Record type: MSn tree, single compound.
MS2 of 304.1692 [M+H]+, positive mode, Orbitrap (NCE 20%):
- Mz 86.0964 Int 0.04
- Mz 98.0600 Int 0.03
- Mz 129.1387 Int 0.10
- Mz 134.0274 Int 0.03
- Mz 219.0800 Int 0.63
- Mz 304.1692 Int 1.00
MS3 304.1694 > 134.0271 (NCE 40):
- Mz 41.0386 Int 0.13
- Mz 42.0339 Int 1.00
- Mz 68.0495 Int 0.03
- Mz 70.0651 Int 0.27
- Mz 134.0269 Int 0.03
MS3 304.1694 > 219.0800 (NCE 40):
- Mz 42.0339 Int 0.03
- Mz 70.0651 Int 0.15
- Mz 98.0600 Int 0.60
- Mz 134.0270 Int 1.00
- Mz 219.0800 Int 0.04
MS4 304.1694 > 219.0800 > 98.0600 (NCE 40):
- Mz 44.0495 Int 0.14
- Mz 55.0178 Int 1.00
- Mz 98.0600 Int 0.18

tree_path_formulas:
C13H26N3O3S+ -(C9H18N2O)-> C4H8NO2S+
C13H26N3O3S+ -(C5H11N)-> C8H15N2O3S+ -(C3H7NO2S)-> C5H8NO+
Formula	C13H25N3O3S
Smiles	CN1CCN(C(=O)CCN2CCCS2(=O)=O)C(C)(C)C1
